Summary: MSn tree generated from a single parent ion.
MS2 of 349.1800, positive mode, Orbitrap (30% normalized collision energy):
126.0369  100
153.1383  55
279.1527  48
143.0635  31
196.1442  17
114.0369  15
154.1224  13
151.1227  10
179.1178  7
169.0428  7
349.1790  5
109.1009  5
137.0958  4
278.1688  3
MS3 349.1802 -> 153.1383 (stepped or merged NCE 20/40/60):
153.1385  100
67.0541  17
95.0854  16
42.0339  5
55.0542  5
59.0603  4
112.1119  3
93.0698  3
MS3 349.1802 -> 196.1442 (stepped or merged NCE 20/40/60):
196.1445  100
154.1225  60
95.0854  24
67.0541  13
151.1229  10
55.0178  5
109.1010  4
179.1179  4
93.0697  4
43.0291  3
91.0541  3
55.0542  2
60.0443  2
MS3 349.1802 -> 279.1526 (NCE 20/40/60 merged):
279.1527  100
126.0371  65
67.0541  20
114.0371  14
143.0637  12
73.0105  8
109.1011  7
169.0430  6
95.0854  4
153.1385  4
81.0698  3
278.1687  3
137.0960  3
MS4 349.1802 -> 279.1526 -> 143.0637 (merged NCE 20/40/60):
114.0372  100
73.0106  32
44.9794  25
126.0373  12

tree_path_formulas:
C16H25N6OS+ -(CH2N4)-> C15H23N2OS+ -(C9H12O)-> C6H11N2S+
ADDUCT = [M+H]+
FORMULA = C16H24N6OS
SMILES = Cc1csc(CCNC(=O)CC2(Cn3cnnn3)CCCCC2)n1
